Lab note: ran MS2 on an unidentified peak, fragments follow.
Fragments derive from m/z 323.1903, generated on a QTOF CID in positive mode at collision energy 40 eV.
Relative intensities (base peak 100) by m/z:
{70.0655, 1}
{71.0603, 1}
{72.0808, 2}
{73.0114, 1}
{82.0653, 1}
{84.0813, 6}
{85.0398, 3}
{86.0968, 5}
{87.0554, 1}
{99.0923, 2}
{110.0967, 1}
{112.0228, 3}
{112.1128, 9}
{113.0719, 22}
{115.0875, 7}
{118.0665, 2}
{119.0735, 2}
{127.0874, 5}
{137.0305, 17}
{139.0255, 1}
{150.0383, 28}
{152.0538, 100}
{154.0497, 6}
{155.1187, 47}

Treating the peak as [M+H]+ leaves a neutral of 323.1903 - 1.0073 = 322.1830 Da.
A 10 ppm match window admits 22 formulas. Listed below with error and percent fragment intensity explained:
C16H26N4OS +0.9 ppm, 97%
C13H27FN4O2S -2.6 ppm, 50%
C14H31N2O2PS -4.2 ppm, 49%
C9H23FN10S +5.7 ppm, 56%
C16H23FN4O2 +7.8 ppm, 46%
C9H23FN10S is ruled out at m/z 155.1187, a fragment that C16H26N4OS explains as C8H15N2O+.
Given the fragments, C16H26N4OS is the most plausible formula (+0.9 ppm; RDBE 6).
Interpreting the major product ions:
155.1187 C8H15N2O+, loss of C8H12N2S
152.0538 C8H10NS+, loss of C8H17N3O
150.0383 C8H8NS+, loss of C8H19N3O
137.0305 C7H7NS+, loss of C9H20N3O
127.0874 C6H11N2O+, loss of C10H16N2S
115.0875 C5H11N2O+, loss of C11H16N2S
113.0719 C5H9N2O+, loss of C11H18N2S
112.1128 C7H14N+, loss of C9H13N3OS
84.0813 C5H10N+, loss of C11H17N3OS
Structural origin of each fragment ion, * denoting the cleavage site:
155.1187 *C(=O)NCCN(CC)C1CC1
152.0538 *C(c1ncc(C)s1)C1CC1
150.0383 *C(c1ncc(C)s1)C1CC1
137.0305 *c1cnc(C(*)C2CC2)s1
Taken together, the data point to CCN(CCNC(=O)NC(c1ncc(C)s1)C1CC1)C1CC1 (C16H26N4OS).
